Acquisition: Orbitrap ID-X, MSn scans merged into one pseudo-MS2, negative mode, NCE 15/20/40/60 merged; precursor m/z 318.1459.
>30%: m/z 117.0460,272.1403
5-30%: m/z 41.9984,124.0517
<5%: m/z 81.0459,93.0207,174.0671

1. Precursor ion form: [M+HCOO]-
2. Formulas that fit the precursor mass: C15H19N3O2 (-0.1 ppm), C7H21ClFN7O (-1.2 ppm), C12H23ClF3N (+2.1 ppm), C8H19N9S (-2.6 ppm), C10H19F4N3O (+4.7 ppm); 8 CHNOPSFCl formulas within 5 ppm
3. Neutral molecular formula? C15H19N3O2
4. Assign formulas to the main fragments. 272.1403 C15H18N3O2-; 174.0671 C9H8N3O-; 117.0460 C7H5N2-; 41.9984 CNO-
5. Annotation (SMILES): c1cnc2[nH]c(C(=O)NCC(O)C3CCCC3)cc2c1
